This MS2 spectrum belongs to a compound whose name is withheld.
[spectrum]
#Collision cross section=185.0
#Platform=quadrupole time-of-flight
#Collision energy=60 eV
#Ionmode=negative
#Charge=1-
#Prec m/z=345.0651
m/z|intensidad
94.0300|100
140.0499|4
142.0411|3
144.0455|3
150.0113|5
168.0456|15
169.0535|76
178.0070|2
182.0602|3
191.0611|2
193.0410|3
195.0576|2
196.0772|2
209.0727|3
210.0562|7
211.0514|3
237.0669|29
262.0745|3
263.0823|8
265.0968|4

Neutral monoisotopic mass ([M-H]-): 345.0651 + 1.0073 = 346.0724 Da
Note: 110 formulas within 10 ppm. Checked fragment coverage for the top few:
C8H17ClFN6O4P +0.7 ppm, 97%
C17H15ClN2O4 +1.0 ppm, 100%
C10H15ClN8O2S -1.0 ppm, 100%
C16H15N2O5P +1.5 ppm, 100%
C15H14N4O4S -3.5 ppm, 96%
C16H15N2O5P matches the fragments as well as C17H15ClN2O4; still, the formula is C17H15ClN2O4 (+1.0 ppm, RDBE 11).
Observed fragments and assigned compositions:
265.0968 C16H13N2O2-, loss of CHClO2
263.0823 C16H11N2O2-, loss of CH3ClO2
237.0669 C14H9N2O2-, loss of C3H5ClO2
210.0562 C13H8NO2-, loss of C4H6ClNO2
193.0410 C12H5N2O-, loss of C5H9ClO3
168.0456 C11H6NO-, loss of C6H8ClNO3
150.0113 C8H5ClN-, loss of C9H9NO4
140.0499 C10H6N-, loss of C7H8ClNO4
94.0300 C5H4NO-, loss of C12H10ClNO3
Formula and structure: C17H15ClN2O4; O=C(O)C1CCCN1C(=O)c1ccc(Oc2ccncc2)c(Cl)c1
